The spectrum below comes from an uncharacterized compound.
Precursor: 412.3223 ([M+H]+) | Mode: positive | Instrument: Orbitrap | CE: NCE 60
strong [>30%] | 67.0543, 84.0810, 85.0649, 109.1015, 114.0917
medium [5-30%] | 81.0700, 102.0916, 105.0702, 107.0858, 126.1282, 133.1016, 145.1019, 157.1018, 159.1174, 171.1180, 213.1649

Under [M+H]+, neutral M equals 412.3223 - 1.0073 = 411.3150 Da.
For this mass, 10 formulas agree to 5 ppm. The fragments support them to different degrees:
C24H42FNO3 +0.4 ppm, 87%
C20H41N7S +1.5 ppm, 65%
C18H43FN5O2P +2.9 ppm, 48%
C27H41NO2 +3.1 ppm, 98%
C17H39F2N7O2 +4.1 ppm, 40%
Fragment-based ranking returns C27H41NO2; error = +3.1 ppm, RDBE = 8.
Fragment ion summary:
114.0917 C6H12NO+, loss of C21H30O
109.1015 C8H13+, loss of C19H29NO2
85.0649 C5H9O+, loss of C22H33NO
84.0810 C5H10N+, loss of C22H32O2; tetrahydropyridinium (piperidine type)
67.0543 C5H7+, loss of C22H35NO2
Likely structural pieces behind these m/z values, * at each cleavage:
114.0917 *OC1CC(C)CNC1*
Result: Cyclopamine | C27H41NO2 | CC1=C2CC3C(CC=C4CC(O)CCC43C)C2CCC12OC1CC(C)CNC1C2C
So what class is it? Steroids and steroid derivatives
